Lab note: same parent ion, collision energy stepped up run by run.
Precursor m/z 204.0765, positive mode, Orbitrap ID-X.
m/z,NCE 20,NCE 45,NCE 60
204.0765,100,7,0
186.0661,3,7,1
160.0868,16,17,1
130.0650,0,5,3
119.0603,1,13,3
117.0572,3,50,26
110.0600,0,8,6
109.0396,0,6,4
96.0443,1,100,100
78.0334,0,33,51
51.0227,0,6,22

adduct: [M+H]+
fragments: 160.0868 C9H10N3+; 78.0334 C5H4N+
formula: C10H9N3O2
smiles: Cc1c(C(=O)O)cnn1-c1ccccn1
